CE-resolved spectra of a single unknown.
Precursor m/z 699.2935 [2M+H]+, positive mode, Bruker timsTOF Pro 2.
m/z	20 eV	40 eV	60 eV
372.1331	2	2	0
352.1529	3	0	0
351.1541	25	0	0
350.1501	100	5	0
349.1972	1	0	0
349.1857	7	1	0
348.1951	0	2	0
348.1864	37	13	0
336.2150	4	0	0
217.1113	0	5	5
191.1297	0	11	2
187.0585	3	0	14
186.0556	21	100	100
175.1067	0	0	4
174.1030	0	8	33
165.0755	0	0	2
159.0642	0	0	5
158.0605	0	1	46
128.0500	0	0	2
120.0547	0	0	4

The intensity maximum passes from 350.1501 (C20H20N3O3+) at low energy to 186.0556 (C11H8NO2+) at high energy.
FORMULA: C20H19N3O3
SMILES: CN(C)C(=O)c1cccc(NC(=O)Cn2c(=O)ccc3ccccc32)c1
